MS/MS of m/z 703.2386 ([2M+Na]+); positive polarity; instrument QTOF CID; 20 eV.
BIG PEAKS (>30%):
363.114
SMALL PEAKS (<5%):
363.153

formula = C19H20N2O2S
